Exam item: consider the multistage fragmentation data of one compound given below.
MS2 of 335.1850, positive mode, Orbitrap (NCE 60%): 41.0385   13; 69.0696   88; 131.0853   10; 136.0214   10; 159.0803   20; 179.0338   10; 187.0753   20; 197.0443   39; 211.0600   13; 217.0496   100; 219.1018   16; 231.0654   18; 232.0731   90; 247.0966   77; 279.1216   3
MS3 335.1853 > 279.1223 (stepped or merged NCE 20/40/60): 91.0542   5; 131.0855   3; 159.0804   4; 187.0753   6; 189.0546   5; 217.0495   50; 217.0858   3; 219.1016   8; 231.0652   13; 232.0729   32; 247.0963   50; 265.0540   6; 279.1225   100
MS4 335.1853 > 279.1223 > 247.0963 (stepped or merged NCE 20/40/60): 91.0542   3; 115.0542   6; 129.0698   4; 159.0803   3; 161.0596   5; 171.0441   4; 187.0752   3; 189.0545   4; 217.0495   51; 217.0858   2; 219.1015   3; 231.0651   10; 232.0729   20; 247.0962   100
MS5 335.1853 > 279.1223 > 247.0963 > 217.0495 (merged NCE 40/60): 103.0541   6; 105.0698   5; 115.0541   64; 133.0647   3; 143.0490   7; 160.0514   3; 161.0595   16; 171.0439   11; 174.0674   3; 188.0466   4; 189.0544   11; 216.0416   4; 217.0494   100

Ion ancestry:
C19H27O5+ -(C4H8)-> C15H19O5+ -(CH4O)-> C14H15O4+ -(C2H6)-> C12H9O4+
Question: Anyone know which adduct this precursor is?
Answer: [M+H]+
Question: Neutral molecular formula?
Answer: C19H26O5
Question: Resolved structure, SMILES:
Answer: COC(=O)c1c2c(c(OC)c3c1CCC(C)(C)O3)OC(C)(C)CC2
